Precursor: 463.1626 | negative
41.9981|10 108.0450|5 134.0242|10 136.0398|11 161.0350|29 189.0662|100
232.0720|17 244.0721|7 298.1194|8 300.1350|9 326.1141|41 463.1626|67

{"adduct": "[M-H]-", "neutral_mass": "464.1696", "formula": "C24H24N4O6", "fragments": "326.1141 C17H16N3O4-; 300.1350 C16H18N3O3-; 232.0720 C11H10N3O3-; 189.0662 C10H9N2O2-; 161.0350 C8H5N2O2-; 136.0398 C7H6NO2-; 134.0242 C7H4NO2-; 41.9981 CNO-", "smiles": "CCn1c(=O)[nH]c2cc(C(=O)N3CCC(C(=O)Nc4ccc5c(c4)OCO5)CC3)ccc2c1=O", "instrument": "Orbitrap ID-X", "collision_energy": "stepped or merged NCE 20/45/60"}
